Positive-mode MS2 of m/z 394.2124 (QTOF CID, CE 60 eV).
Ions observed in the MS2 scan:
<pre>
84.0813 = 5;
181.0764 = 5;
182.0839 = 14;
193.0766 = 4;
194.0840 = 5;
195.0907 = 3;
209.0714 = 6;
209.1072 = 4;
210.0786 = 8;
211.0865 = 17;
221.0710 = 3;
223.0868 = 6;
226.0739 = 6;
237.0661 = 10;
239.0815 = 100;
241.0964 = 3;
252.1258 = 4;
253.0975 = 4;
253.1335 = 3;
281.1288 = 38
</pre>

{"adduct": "[M+H]+", "formula": "C23H27N3O3", "smiles": "c1ccc2nc(-c3ccc(OCC(=O)N4CCCC4)c(OC)c3)n(CCC)c2c1", "name": "2-[2-methoxy-4-(1-propyl-1H-1,3-benzodiazol-2-yl)phenoxy]-1-(pyrrolidin-1-yl)ethan-1-one"}
